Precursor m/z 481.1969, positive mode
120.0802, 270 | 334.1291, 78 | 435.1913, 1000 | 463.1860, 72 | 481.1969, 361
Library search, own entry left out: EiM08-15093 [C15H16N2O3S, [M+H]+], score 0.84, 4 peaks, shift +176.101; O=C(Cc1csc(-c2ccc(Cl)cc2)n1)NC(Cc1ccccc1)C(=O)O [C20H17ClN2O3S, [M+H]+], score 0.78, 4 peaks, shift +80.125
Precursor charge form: [M+H]+
What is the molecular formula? C26H28N2O7
IHD? 14
Which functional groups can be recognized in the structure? carboxylic acid, amide, ketone, benzene ring, piperidine
Structure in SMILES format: CC(=O)N1CCC2(CC1)CC(=O)c1ccc(OCC(=O)NC(Cc3ccccc3)C(=O)O)cc1O2
Instrument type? Orbitrap ID-X
Which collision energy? NCE 20
